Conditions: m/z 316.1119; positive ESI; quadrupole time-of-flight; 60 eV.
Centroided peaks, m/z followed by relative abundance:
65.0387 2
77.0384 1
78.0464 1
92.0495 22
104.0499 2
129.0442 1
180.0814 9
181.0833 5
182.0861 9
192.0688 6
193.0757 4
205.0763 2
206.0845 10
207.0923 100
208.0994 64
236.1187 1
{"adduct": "[M+H]+", "formula": "C16H17N3O2S", "smiles": "Cc1ccn2cc(-c3ccc(S(=O)(=O)N(C)C)cc3)nc2c1"}
